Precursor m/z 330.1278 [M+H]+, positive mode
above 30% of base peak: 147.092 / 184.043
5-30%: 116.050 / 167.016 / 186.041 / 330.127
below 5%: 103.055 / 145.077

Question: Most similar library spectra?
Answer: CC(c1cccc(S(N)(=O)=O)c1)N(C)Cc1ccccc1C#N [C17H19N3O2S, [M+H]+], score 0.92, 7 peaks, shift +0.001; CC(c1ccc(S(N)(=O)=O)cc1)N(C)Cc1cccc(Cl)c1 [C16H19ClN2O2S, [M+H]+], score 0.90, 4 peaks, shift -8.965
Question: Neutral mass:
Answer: 329.1198
Question: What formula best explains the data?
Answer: C17H19N3O2S
Question: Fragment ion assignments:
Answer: 184.043 C8H10NO2S+; 167.016 C8H7O2S+; 147.092 C9H11N2+; 116.050 C8H6N+
Question: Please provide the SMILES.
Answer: CC(c1cccc(S(N)(=O)=O)c1)N(C)Cc1ccc(C#N)cc1
Question: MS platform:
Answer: Bruker timsTOF Pro 2
Question: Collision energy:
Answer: 20 eV
Question: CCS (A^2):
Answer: 183.7
